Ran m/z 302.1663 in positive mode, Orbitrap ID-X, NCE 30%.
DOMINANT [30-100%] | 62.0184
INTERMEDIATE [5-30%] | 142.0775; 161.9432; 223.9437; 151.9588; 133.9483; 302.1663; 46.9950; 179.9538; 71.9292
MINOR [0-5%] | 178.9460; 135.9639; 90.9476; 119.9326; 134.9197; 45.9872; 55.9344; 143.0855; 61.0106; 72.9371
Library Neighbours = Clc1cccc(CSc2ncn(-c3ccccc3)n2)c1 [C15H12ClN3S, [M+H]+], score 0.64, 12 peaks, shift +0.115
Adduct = [M+H]+
Neutral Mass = 301.1590
Formula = C17H20FN3O
Precursor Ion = C17H21FN3O+
Rdbe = 9
